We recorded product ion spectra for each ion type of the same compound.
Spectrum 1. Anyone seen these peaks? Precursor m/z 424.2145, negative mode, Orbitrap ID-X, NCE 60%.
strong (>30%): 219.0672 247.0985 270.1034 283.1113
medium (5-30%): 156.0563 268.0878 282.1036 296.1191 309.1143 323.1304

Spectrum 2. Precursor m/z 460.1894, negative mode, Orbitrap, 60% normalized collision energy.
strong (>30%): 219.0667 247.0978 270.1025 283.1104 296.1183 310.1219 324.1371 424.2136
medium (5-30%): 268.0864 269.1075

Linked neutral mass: 425.2218 from 424.2145 as [M-H]-, 425.2200 from 460.1894 as [M+Cl]-
{"formula": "C26H27N5O", "fragments": "from the [M-H]- precursor, 309.1143 C20H13N4-, 296.1191 C20H14N3-, 282.1036 C19H12N3-, 247.0985 C15H11N4-, 219.0672 C13H7N4-", "smiles": "c1cccc2c1nc1c(C#N)c(C)c(Cc3ccccc3)c(NCCN3CCOCC3)n12"}
